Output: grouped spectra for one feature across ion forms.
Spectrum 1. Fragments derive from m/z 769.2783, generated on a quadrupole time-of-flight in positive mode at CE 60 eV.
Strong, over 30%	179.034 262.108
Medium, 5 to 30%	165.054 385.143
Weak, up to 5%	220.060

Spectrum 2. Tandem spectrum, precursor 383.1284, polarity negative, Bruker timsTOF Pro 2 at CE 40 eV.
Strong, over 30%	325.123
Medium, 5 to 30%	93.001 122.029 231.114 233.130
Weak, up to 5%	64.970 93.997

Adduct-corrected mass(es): 384.1355 from 769.2783 as [2M+H]+; 384.1357 from 383.1284 as [M-H]-.
FORMULA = C17H24N2O6S
FRAGMENTS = from the [2M+H]+ precursor, 262.108 C14H16NO4+; 179.034 C9H7O4+; 165.054 C9H9O3+
SMILES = CCS(=O)(=O)N(C)C1CCN(C(=O)c2cccc(OCC(=O)O)c2)CC1
NAME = 2-{3-[4-(N-methylethanesulfonamido)piperidine-1-carbonyl]phenoxy}acetic acid
